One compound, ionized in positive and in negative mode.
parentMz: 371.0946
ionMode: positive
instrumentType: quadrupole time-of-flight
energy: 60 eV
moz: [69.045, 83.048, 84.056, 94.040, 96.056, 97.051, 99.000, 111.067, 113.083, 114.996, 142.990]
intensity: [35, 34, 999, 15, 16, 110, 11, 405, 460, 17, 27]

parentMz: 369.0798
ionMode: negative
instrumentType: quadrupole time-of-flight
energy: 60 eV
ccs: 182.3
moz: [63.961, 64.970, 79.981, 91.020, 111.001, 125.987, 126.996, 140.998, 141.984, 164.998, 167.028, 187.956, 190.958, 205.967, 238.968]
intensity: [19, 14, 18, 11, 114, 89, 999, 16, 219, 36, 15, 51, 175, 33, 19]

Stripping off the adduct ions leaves 370.0873 from 371.0946 as [M+H]+, 370.0871 from 369.0798 as [M-H]-.
Anyone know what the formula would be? C15H19ClN4O3S
What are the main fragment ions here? from the [M-H]- precursor, 205.967 C6H5ClNO3S-; 190.958 C6H4ClO3S-; 187.956 C6H3ClNO2S-; 126.996 C6H4ClO-; 111.001 C6H4Cl-
Proposed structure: c1nnn(C)c1CNS(=O)(=O)c1cc(Cl)ccc1OCC1CCC1
